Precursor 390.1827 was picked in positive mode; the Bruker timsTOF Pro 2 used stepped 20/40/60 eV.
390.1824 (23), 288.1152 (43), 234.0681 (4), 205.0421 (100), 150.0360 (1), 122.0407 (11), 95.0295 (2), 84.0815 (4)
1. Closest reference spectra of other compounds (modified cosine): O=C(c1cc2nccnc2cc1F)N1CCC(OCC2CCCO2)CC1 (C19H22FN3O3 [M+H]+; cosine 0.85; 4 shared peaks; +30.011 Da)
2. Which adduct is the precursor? [M+H]+
3. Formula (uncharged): C20H24FN3O4
4. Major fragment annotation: 288.1152 C15H15FN3O2+, 234.0681 C11H9FN3O2+, 205.0421 C10H6FN2O2+
5. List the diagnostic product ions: 84.0815 = tetrahydropyridinium (piperidine type)
6. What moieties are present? amide, benzene ring, piperidine, pyrazole, aryl fluoride
7. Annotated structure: c1c(O)c(C(=O)N2CCC(OCC3CCCO3)CC2)nn1-c1ccccc1F
